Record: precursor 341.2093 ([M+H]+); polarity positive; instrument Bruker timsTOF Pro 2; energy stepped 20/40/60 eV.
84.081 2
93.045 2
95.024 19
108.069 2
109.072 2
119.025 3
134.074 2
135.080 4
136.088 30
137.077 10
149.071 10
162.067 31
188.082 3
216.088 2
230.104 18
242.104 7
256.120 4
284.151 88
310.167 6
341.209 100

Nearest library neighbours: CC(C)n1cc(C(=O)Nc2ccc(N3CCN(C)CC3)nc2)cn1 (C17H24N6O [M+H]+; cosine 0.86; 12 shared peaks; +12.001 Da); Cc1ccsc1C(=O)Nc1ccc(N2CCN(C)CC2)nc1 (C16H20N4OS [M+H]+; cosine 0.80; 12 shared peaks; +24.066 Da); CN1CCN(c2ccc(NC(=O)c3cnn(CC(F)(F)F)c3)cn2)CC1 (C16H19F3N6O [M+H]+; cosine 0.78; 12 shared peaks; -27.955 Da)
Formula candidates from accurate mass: C18H24N6O (+2.5 ppm), C14H32N2O5S (-3.4 ppm), C10H28N8O3S (+4.5 ppm), C22H28O3 (-5.4 ppm), C15H34ClN2O2P (-7.7 ppm); 33 CHNOPSFCl formulas within 10 ppm
Which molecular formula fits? C18H24N6O
Major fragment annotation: 284.151 C15H18N5O+, 162.067 C8H8N3O+, 136.088 C7H10N3+
If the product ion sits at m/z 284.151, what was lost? C3H7N
Output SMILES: CN1CCN(c2ccc(NC(=O)c3cnn(CC4CC4)c3)cn2)CC1
